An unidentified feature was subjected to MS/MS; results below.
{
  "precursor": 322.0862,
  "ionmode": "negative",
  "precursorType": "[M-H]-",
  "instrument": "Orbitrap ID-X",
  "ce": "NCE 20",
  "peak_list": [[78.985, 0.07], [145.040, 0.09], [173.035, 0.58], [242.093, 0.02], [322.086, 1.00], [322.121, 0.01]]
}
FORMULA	C14H17N3O4S
GROUPS	amide; sulfone; benzene ring; pyrrolidine; imidazole
SMILES	CS(=O)(=O)C1CCN(C(=O)Cn2c(=O)[nH]c3ccccc32)C1
